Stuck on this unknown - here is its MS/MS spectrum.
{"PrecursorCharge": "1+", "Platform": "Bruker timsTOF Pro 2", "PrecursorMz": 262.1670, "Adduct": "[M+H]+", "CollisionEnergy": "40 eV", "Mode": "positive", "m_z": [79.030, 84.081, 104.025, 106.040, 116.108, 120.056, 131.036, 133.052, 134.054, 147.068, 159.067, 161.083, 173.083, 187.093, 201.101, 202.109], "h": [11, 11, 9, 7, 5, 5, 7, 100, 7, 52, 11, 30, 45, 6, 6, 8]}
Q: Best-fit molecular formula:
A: C13H19N5O
Q: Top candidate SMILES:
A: COCCN1CCCN(c2nccnc2C#N)CC1
